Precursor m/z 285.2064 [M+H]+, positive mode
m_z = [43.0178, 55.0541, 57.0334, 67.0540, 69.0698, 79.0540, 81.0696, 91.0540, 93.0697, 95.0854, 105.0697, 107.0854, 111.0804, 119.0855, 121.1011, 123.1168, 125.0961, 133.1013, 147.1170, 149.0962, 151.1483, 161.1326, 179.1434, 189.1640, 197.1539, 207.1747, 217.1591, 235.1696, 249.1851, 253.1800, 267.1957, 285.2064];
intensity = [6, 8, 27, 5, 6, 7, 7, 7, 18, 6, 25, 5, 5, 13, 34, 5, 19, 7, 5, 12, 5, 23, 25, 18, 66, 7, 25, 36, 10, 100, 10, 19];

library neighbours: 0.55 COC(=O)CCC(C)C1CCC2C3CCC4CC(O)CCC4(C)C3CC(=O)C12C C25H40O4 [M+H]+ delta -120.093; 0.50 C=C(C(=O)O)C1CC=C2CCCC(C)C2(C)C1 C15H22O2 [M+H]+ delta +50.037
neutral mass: 284.1988
candidate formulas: C16H28O4 (+1.3 ppm), C7H22F2N10 (-2.0 ppm), C17H24N4 (-3.4 ppm)
formula: C16H28O4
class: Organoheterocyclic compounds / Oxepanes
smiles: CCCCCCC1OC23OC1CCC2CCC(O)C3O
instrument: Orbitrap ID-X
collision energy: merged NCE 15/20/60
